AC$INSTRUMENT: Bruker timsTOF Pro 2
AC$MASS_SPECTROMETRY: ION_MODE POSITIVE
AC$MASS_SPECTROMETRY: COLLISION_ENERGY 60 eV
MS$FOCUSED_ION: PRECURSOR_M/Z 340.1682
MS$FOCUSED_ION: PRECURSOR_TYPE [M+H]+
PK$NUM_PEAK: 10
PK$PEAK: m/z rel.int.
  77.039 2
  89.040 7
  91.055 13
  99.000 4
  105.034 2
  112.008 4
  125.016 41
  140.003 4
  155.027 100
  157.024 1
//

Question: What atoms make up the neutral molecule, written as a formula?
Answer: C18H26ClNO3
Question: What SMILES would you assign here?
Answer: COc1ccc(Cl)c(CN2CCCC2C2COCCC2(C)O)c1
